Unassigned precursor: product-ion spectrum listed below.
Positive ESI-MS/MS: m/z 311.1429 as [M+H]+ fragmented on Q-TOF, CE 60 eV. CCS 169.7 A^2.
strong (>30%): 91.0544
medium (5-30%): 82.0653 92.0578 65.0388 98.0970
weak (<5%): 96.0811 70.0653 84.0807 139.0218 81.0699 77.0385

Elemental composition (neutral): C15H22N2O3S
Give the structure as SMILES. CC(=O)N1CCCC(CNS(=O)(=O)c2ccc(C)cc2)C1
